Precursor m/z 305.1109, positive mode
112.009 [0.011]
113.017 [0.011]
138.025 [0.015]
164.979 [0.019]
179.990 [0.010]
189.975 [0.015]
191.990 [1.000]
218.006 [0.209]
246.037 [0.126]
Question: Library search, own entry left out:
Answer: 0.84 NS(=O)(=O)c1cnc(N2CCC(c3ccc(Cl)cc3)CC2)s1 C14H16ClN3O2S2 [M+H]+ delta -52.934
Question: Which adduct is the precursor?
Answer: [M+H]+
Question: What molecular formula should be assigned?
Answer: C11H20N4O2S2
Question: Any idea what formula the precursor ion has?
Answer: C11H21N4O2S2+
Question: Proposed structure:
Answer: CC(C)NC1CCN(c2ncc(S(N)(=O)=O)s2)CC1
Question: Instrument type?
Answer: Bruker timsTOF Pro 2
Question: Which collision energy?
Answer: 40 eV
